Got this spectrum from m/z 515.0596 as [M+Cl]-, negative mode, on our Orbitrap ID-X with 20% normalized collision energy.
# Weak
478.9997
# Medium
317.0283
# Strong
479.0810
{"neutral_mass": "480.0904", "candidate_formulas": "C21H20O13 (-0.4 ppm), C16H20ClF2N6O5P (+2.6 ppm), C22H16N4O9 (-3.2 ppm), C15H21F4N2O9P (-3.9 ppm); 241 CHNOPSFCl formulas within 5 ppm", "formula": "C21H20O13", "class": "Flavonoids / Flavonoid glycosides", "np_class": "Shikimates and Phenylpropanoids > Flavonoids > Flavonols", "name": "Quercetagitrin", "smiles": "O=c1c(O)c(-c2ccc(O)c(O)c2)oc2cc(OC3OC(CO)C(O)C(O)C3O)c(O)c(O)c12"}
